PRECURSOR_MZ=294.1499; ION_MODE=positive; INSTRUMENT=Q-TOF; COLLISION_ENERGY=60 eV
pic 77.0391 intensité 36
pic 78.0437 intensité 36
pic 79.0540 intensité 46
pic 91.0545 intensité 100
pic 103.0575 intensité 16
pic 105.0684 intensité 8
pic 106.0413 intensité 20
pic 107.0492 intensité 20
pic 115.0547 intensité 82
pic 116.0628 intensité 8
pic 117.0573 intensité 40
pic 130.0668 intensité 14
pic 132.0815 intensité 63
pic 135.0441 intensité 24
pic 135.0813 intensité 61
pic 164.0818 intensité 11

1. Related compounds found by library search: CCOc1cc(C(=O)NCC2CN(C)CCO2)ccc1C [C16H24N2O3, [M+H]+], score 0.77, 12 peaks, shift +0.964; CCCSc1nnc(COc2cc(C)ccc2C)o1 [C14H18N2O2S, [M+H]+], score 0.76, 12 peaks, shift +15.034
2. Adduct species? [M+H-NH3]+
3. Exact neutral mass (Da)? 310.1681
4. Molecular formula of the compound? C19H22N2O2
5. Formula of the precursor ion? C19H20NO2+
6. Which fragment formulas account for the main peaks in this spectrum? 132.0815 C9H10N+, 115.0547 C9H7+, 91.0545 C7H7+
7. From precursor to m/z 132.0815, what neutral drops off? C10H10O2
8. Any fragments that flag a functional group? 107.0492 = hydroxybenzyl; 91.0545 = benzyl/tropylium; 77.0391 = phenyl
9. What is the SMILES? COc1ccc(CC(=O)NC2Cc3ccccc3C2N)c(C)c1
10. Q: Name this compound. N-[(1R,2R)-1-amino-2,3-dihydro-1H-inden-2-yl]-2-(4-methoxy-2-methylphenyl)acetamide
